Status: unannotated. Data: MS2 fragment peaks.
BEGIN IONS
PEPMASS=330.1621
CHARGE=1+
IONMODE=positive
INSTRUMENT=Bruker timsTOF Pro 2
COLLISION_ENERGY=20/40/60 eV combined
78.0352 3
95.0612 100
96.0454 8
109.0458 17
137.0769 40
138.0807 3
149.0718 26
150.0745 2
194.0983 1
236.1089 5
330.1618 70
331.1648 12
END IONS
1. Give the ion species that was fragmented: [M+H]+
2. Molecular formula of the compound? C18H20FN3O2
3. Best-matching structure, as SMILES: CC(C)(C(=O)NCCC(=O)Nc1ccncc1)c1ccc(F)cc1
4. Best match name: 2-(4-fluorophenyl)-2-methyl-N-{2-[(pyridin-4-yl)carbamoyl]ethyl}propanamide
